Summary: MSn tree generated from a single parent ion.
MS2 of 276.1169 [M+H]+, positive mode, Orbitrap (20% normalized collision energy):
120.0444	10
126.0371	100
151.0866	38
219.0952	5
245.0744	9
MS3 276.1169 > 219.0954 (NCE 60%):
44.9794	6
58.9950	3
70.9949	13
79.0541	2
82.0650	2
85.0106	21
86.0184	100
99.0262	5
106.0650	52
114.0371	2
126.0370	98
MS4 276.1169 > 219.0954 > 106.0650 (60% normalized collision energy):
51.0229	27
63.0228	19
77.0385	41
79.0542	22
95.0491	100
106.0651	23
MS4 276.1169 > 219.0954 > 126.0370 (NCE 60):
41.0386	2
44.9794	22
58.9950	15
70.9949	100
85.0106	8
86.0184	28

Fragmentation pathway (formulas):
C14H18N3OS+ -(C2H3NO)-> C12H15N2S+ -(C5H7NS)-> C7H8N+
C14H18N3OS+ -(C2H3NO)-> C12H15N2S+ -(C6H7N)-> C6H8NS+
Formula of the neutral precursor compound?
C14H17N3OS
Enter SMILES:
CNC(=O)c1ccc(NCc2nc(C)c(C)s2)cc1
